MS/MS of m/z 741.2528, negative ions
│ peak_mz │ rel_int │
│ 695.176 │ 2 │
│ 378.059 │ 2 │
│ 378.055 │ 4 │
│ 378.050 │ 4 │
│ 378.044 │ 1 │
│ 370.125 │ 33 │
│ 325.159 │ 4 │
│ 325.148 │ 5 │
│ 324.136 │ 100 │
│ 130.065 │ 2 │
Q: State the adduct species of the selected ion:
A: [2M-H]-
Q: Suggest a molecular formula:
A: C19H21N3O3S
Q: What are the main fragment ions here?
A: 324.136 C18H18N3O3-
Q: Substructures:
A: amide; thioether; benzene ring; pyridine
Q: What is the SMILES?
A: Cc1ccc(C(=O)N2CSCC2C(=O)Nc2ccc(C)c(C)c2)c(=O)[nH]1
Q: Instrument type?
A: Bruker timsTOF Pro 2
Q: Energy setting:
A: 40 eV
Q: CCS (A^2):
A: 261.5
